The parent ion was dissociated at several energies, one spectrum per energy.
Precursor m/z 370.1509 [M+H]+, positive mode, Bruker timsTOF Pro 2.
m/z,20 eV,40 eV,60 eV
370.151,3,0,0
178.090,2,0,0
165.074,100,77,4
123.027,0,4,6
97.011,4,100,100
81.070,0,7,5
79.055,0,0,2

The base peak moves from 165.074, C10H13S+, at the lowest energy to 97.011, C5H5S+, at the highest.
Fragments	165.074 C10H13S+; 97.011 C5H5S+
Formula	C18H27NO3S2
Smiles	CC1(C)CCN(C(=O)C2(c3cccs3)CCCCC2)CCS1(=O)=O
